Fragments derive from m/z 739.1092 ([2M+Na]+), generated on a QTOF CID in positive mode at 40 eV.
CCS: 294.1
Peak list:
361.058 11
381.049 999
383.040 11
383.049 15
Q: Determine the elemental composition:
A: C15H13F3N2O3S
